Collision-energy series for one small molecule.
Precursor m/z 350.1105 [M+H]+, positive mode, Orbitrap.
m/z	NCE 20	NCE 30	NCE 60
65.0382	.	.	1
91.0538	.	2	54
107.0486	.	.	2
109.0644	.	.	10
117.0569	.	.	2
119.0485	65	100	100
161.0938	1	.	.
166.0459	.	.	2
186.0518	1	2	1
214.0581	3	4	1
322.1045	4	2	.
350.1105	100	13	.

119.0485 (C8H7O+) becomes the base peak at high energy, while 350.1105 (C17H15F3N3O2+) holds that role at low energy.
1. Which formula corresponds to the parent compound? C17H14F3N3O2
2. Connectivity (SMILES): Cc1cccc(C(=O)N2N=C(c3ccncc3)CC2(O)C(F)(F)F)c1
